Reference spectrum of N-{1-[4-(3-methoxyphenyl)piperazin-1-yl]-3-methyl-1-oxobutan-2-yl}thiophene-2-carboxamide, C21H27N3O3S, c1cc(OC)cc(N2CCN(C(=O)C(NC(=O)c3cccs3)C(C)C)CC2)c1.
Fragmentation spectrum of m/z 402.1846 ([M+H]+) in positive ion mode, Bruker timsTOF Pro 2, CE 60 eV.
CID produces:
#Mass|relative abundance|annotation
110.990|100|C5H3OS+
119.073|4|C8H9N+
135.068|6|C8H9NO+
136.076|2|C8H10NO+
148.076|3|C9H10NO+
150.092|27|C9H12NO+
176.108|2|C11H14NO+
193.134|7|C11H17N2O+
Ion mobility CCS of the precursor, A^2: 193.9
